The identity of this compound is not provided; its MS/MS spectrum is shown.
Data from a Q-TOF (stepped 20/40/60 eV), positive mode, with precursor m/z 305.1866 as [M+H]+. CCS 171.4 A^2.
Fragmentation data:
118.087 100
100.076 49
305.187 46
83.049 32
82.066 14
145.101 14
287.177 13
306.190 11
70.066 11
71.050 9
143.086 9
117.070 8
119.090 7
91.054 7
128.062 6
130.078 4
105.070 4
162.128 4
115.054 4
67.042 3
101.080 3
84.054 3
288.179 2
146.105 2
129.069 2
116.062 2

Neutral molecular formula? C17H24N2O3
Suggested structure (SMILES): CC1(CNC(=O)NCC2(O)CCOC2)Cc2ccccc2C1
Title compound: 1-[(3-hydroxyoxolan-3-yl)methyl]-3-[(2-methyl-2,3-dihydro-1H-inden-2-yl)methyl]urea
